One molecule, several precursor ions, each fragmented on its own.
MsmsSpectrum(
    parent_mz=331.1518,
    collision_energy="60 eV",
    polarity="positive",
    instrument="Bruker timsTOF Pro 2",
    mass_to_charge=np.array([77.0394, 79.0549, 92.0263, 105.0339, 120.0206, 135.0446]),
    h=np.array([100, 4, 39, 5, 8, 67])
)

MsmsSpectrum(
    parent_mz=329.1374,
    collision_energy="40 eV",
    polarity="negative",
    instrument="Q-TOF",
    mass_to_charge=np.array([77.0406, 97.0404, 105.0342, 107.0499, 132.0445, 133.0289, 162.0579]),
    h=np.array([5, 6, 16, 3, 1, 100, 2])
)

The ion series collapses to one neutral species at 330.1445 from 331.1518 as [M+H]+; 330.1447 from 329.1374 as [M-H]-.
Formula	C15H18N6O3
Fragments	from the [M+H]+ precursor, 135.0446 C8H7O2+; 105.0339 C7H5O+; 79.0549 C6H7+; 77.0394 C6H5+
Smiles	COc1ccccc1C(=O)N1CCN(C(=O)Cn2cnnn2)CC1
Name	1-[4-(2-methoxybenzoyl)piperazin-1-yl]-2-(1H-1,2,3,4-tetrazol-1-yl)ethan-1-one
